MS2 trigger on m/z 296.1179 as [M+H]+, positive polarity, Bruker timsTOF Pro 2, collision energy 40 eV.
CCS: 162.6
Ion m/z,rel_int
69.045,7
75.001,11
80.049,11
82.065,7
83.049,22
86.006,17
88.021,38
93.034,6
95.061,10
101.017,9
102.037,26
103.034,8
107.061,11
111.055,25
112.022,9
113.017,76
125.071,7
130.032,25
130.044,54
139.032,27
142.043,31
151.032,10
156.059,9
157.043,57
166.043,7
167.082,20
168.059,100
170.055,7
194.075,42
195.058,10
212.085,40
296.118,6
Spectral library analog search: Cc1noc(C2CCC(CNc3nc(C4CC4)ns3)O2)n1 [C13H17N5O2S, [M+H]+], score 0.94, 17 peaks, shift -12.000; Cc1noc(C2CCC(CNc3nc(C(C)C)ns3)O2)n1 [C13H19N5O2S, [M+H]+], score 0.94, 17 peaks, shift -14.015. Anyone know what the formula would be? C12H17N5O2S. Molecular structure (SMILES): CCc1nsc(NCC2CCC(c3nc(C)no3)O2)n1.
